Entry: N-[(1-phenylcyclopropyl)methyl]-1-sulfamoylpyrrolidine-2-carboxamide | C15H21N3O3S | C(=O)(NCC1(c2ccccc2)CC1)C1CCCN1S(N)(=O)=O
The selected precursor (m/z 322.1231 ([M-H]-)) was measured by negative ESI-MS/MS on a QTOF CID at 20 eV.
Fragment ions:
```
77.966 100 <NO2S->
79.981 58 <H2NO2S->
241.134 3 <C15H17N2O->
243.151 7 <C15H19N2O->
322.124 53 <C15H20N3O3S->
```
CCS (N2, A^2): 174.2
